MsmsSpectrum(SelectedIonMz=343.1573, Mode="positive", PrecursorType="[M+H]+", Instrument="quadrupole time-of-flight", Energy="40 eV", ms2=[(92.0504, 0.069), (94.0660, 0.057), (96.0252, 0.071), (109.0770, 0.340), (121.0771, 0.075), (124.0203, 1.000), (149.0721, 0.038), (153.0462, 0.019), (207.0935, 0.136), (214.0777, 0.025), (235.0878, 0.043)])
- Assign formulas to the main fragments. 235.0878 C12H12FN2O2+, 207.0935 C11H12FN2O+, 124.0203 C6H3FNO+, 96.0252 C5H3FN+
- The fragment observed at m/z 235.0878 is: C12H12FN2O2+
- MolecularFormula: C18H19FN4O2
- Which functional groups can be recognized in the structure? amide, pyridine, piperidine, aryl fluoride
- Write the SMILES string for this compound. Cc1ccc(NC(=O)C2CCCN(C(=O)c3ccncc3F)C2)nc1
- Common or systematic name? 1-(3-fluoropyridine-4-carbonyl)-N-(5-methylpyridin-2-yl)piperidine-3-carboxamide
